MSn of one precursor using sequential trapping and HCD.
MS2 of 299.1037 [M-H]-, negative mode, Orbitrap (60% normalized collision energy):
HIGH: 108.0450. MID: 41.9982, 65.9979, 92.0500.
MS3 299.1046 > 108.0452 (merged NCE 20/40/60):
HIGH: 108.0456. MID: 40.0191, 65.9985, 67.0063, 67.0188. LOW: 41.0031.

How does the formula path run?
C16H15N2O4- -(C10H9NO3)-> C6H6NO-
Suggest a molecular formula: C16H16N2O4
Deduced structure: O=C(O)CCc1ccc(NC(=O)c2cc(C3CC3)on2)cc1
